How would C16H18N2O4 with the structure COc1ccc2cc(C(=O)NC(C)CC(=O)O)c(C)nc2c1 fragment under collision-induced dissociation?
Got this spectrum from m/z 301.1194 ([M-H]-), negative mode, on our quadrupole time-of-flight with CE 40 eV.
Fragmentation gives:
> 156.0449 3;
> 157.0538 100;
> 172.0767 50;
> 182.0469 7;
> 215.0840 15;
> 216.0805 3;
> 241.0852 4;
> 241.0983 6
